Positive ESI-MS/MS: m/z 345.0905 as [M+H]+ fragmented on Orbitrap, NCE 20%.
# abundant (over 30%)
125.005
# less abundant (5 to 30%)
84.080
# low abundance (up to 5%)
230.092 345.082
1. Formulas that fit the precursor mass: C17H16N2O4S (+0.4 ppm), C17H13F5O2 (-1.0 ppm), C10H16N8O2S2 (-1.6 ppm), C12H23Cl2N2O3P (+2.6 ppm), C19H18Cl2N2 (-4.3 ppm); 54 CHNOPSFCl formulas within 5 ppm
2. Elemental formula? C17H16N2O4S
3. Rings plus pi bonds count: 11
4. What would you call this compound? 2-{3-hydroxy-3-[2-(5-methylthiophen-2-yl)-2-oxoethyl]-2-oxo-2,3-dihydro-1H-indol-1-yl}acetamide
5. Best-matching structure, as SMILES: Cc1ccc(C(=O)CC2(O)C(=O)N(CC(N)=O)c3ccccc32)s1
